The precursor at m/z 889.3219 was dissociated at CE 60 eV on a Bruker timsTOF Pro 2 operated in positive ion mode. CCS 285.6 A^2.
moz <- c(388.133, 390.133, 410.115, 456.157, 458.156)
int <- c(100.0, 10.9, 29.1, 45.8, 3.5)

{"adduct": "[2M+Na]+", "formula": "C21H27N3O5S", "fragments": "456.157 C21H27N3NaO5S+"}
